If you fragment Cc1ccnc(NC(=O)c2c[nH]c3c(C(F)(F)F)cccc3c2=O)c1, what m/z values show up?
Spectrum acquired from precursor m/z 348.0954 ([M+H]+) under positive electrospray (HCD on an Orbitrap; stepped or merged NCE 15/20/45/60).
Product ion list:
109.0758|65
110.0599|8
220.0206|20
238.0311|15
256.0415|30
258.0373|39
348.0951|100
